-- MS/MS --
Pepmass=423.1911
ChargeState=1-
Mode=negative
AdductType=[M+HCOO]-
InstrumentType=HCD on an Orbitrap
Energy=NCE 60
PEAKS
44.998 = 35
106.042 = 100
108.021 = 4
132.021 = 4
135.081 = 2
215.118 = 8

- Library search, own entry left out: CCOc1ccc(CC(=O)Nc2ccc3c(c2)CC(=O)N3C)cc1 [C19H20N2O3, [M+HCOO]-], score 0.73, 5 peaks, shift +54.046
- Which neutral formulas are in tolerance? C18H26F4N2O2 (-0.4 ppm), C16H31N2O6P (+2.4 ppm), C23H26N2O3 (-3.8 ppm); 30 CHNOPSFCl formulas within 5 ppm
- Which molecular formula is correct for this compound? C23H26N2O3
- Fragment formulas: 215.118 C13H15N2O-, 132.021 C8H4O2-, 106.042 C7H6O-
- Propose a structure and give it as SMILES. CCOc1ccc(CC(=O)Nc2ccc3c(c2)CCCN3C(=O)C2CC2)cc1
